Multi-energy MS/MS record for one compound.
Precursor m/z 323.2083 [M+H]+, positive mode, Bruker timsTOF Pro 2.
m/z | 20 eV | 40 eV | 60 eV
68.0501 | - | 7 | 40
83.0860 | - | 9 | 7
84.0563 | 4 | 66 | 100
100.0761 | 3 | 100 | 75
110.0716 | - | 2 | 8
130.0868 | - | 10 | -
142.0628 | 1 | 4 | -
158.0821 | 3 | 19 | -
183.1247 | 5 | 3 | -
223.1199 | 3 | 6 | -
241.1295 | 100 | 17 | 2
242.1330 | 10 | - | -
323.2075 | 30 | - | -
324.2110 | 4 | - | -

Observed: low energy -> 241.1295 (C10H17N4O3+) base peak; high energy -> 84.0563 (C3H6N3+) base peak.
FRAGMENTS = 241.1295 C10H17N4O3+, 158.0821 C7H12NO3+, 130.0868 C6H12NO2+, 100.0761 C5H10NO+, 84.0563 C3H6N3+, 68.0501 C4H6N+
FORMULA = C16H26N4O3
SMILES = C1(c2nncn2C)CC(OC)CN1C(=O)COC1CCCCC1
